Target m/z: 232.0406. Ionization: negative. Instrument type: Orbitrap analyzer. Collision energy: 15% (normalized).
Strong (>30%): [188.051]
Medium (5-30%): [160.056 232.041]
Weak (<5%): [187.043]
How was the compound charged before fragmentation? [M-H]-
Candidate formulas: C7H9ClFN5O (-0.4 ppm), C15H7NO2 (+0.8 ppm), C10H10F3NS (-3.1 ppm), C9H13Cl2N3 (-3.3 ppm), C12H8FNO3 (-4.1 ppm); 11 CHNOPSFCl formulas within 5 ppm
Provide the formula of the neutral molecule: C12H8FNO3
Functional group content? carboxylic acid, benzene ring, pyridine, aryl fluoride
Structure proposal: O=C(O)c1ccc(=O)n(-c2cccc(F)c2)c1
